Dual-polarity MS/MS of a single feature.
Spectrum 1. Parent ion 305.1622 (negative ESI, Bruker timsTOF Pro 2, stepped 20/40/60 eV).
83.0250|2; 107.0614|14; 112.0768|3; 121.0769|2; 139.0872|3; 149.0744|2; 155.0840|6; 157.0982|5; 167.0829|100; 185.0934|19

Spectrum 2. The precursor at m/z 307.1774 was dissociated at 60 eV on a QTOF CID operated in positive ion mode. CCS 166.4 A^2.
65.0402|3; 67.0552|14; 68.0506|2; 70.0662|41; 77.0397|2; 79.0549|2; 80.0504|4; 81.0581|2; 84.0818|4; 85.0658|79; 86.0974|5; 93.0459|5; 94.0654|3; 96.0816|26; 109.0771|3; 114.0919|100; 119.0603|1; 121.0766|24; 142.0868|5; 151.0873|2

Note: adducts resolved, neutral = 306.1695 from 305.1622 as [M-H]-, 306.1701 from 307.1774 as [M+H]+.
Question: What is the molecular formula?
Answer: C15H22N4O3
Question: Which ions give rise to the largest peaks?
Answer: from the [M+H]+ precursor, 121.0766 C7H9N2+, 114.0919 C6H12NO+, 96.0816 C6H10N+, 85.0658 C5H9O+, 70.0662 C4H8N+
Question: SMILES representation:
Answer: C(=O)(CN1CCCCC(O)C1=O)NCCc1nccnc1C
